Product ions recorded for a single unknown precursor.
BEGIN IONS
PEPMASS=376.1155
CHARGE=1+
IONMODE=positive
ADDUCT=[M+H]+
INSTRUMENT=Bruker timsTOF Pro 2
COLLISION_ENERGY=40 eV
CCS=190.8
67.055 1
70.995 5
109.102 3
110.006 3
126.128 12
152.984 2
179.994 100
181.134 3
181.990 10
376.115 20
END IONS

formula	C18H21N3O2S2
smiles	CCC1CCC2(CC1)NC(=O)N(Cc1csc(-c3cccs3)n1)C2=O
name	8-ethyl-3-{[2-(thiophen-2-yl)-1,3-thiazol-4-yl]methyl}-1,3-diazaspiro[4.5]decane-2,4-dione
